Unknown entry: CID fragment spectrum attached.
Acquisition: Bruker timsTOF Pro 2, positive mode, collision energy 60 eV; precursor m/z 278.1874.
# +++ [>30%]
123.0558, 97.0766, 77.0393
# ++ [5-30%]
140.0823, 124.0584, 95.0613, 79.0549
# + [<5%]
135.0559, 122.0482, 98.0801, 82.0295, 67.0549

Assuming [M+H]+, subtracting the adduct gives 278.1874 - 1.0073 = 277.1801 Da for the neutral.
Q: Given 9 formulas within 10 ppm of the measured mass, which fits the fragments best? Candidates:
C8H23N9S +1.5 ppm, 45%
C13H28NO3P -2.0 ppm, 46%
C15H23N3O2 +4.0 ppm, 97%
C10H24ClN7 +7.0 ppm, 72%
C8H20FN9O +9.5 ppm, 46%
The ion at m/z 82.0295 discriminates the candidates: C15H23N3O2 gives C4H4NO+, while C10H24ClN7 offers no subformula.
Top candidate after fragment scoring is C15H23N3O2 at +4.0 ppm with RDBE 6.
Fragment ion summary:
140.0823 C6H10N3O+, loss of C9H14O
123.0558 C6H7N2O+, loss of C9H17NO
97.0766 C5H9N2+, loss of C10H15NO2
95.0613 C5H7N2+, loss of C10H17NO2
82.0295 C4H4NO+, loss of C11H20N2O
79.0549 C6H7+, loss of C9H17N3O2
77.0393 C6H5+, loss of C9H19N3O2
Match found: C15H23N3O2 / CCCn1nc(C)c(C(=O)NC2C=CC(CO)C2)c1C
